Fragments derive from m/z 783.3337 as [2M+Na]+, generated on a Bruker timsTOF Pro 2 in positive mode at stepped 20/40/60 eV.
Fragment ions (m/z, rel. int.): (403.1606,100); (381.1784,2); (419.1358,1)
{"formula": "C20H23F3N2O2"}
